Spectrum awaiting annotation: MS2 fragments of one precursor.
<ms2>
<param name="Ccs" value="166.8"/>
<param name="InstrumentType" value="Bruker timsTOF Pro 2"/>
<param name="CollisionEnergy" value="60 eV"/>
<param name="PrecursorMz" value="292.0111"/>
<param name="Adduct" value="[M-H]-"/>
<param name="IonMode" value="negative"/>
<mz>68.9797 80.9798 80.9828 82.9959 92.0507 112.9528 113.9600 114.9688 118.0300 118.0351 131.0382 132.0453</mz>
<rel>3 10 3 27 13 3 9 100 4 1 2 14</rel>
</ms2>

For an [M-H]- ion, the uncharged species has mass 292.0111 + 1.0073 = 293.0184 Da.
For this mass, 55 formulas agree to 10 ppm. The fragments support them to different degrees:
C13H11NO3S2 +1.2 ppm, 99%
C10H12FNO4S2 -2.7 ppm, 99%
C8H12ClN5OS2 +4.1 ppm, 99%
C7H12N5O2PS2 +4.7 ppm, 99%
Coverage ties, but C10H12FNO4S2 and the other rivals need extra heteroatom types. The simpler C13H11NO3S2 is right (+1.2 ppm; RDBE 9).
Subformula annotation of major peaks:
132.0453 C8H6NO-, loss of C5H4O2S2
118.0300 C7H4NO-, loss of C6H6O2S2
114.9688 C4H3S2-, loss of C9H7NO3
113.9600 C4H2S2-, loss of C9H8NO3
92.0507 C6H6N-, loss of C7H4O3S2
82.9959 C4H3S-, loss of C9H7NO3S
80.9798 C4HS-, loss of C9H9NO3S
Formula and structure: C13H11NO3S2; O=C(CSc1cccs1)Nc1ccc(C(=O)O)cc1
